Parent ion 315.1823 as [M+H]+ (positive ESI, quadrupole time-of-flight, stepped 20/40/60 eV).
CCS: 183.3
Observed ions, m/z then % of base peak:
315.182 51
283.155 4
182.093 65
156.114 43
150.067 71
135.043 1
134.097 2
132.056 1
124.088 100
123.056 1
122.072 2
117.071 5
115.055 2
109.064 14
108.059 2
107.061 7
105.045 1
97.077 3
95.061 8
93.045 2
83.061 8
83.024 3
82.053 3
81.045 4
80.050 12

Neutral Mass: 314.1743
Fragments: 182.093 C8H12N3O2+, 156.114 C7H14N3O+, 150.067 C7H8N3O+, 124.088 C6H10N3+, 80.050 C5H6N+
Formula: C17H22N4O2
Smiles: COCCc1cc(NC(=O)NC2Cc3ccccc3C2)n(C)n1
